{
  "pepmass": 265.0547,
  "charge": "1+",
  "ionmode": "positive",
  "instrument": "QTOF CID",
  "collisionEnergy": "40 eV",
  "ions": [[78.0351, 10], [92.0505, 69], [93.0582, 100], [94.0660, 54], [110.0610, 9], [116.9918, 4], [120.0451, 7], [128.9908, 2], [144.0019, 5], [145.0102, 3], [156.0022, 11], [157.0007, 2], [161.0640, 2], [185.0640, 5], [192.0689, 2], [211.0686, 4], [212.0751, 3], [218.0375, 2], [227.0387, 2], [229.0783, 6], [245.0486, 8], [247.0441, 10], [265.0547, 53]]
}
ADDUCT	[M+H]+
FORMULA	C13H10ClFN2O
SMILES	Cc1ccc(C(=O)Nc2cc(Cl)ccc2F)cn1
